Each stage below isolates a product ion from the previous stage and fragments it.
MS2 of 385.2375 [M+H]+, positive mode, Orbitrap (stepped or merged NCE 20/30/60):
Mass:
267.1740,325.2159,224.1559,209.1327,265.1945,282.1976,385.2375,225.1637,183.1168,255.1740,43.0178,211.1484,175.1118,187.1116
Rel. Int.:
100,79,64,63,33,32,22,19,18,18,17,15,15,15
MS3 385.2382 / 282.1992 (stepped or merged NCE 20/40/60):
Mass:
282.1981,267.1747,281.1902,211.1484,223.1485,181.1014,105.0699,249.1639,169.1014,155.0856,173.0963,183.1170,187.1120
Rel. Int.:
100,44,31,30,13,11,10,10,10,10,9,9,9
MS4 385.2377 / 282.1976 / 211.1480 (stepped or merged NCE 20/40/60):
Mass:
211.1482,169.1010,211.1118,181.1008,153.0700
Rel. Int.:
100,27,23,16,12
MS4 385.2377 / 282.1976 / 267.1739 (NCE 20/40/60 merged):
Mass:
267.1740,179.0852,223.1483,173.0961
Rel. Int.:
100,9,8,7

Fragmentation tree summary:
C24H33O4+, minus C4H7O3 gives C20H26O+, minus C4H7O gives C16H19+
C24H33O4+, minus C4H7O3 gives C20H26O+, minus CH3 gives C19H23O+
Molecular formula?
C24H32O4
Compound:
Megestrol acetate
2D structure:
C(C)(=O)OC1(C(C)=O)CCC2C3C=C(C)C4=CC(=O)CCC4(C)C3CCC21C
